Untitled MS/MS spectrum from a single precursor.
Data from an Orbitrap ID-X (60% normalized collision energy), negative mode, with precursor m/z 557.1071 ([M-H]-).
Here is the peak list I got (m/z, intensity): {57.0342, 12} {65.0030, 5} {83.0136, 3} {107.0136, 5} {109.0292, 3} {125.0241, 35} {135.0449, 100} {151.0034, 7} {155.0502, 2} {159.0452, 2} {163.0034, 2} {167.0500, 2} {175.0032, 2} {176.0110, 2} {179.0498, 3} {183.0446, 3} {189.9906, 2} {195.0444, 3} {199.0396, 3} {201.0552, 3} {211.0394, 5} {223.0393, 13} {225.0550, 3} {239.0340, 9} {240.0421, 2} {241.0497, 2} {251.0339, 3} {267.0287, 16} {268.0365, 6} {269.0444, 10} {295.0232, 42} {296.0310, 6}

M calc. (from [M-H]-): 557.1071 + 1.0073 = 558.1144 Da
Within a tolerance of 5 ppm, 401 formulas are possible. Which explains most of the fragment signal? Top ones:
C27H22N6O4S2 0.0 ppm, 100%
C20H24Cl2N8O7 -0.2 ppm, 100%
C30H22O11 -3.3 ppm, 100%
Tie-break: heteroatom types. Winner C30H22O11 (-3.3 ppm, RDBE 20); runner-up C27H22N6O4S2 needs more element kinds.
Fragment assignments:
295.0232 C16H7O6-, loss of C14H14O5
267.0287 C15H7O5-, loss of C15H14O6
223.0393 C14H7O3-, loss of C16H14O8
135.0449 C8H7O2-, loss of C22H14O9
125.0241 C6H5O3-, loss of C24H16O8
Best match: O=C1CC(c2ccc(O)cc2)Oc2c1c(O)cc(O)c2C1C(=O)c2c(O)cc(O)cc2OC1c1ccc(O)c(O)c1 [C30H22O11]
What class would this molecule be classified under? Biflavonoids and polyflavonoids
